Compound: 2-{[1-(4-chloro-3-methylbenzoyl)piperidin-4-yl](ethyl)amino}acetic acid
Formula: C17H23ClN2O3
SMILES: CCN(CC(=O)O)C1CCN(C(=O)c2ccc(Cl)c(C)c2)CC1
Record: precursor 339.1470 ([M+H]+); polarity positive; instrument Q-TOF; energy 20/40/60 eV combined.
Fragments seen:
m/z: 89.040, 99.001, 125.016, 153.011, 236.084, 339.148
Abund: 4, 2, 36, 100, 40, 19
assignment: C7H5+, -, C7H6Cl+, C8H6ClO+, C13H15ClNO+, C17H24ClN2O3+
Collision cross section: 186.2
